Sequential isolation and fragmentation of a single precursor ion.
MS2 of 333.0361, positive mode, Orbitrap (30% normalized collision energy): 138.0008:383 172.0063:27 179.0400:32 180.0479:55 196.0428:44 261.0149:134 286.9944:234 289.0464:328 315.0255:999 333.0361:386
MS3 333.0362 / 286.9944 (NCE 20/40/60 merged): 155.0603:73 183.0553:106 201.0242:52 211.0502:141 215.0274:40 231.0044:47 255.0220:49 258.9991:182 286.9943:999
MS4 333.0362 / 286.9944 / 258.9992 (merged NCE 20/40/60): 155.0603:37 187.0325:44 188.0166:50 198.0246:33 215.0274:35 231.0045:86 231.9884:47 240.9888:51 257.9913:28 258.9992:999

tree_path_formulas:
C15H13N2O3S2+, minus C2H6O gives C13H7N2O2S2+, minus CO gives C12H7N2OS2+
ADDUCT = [M+H]+
FORMULA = C15H12N2O3S2
SMILES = CCOc1ccc2nc(Sc3ncccc3C(=O)O)sc2c1
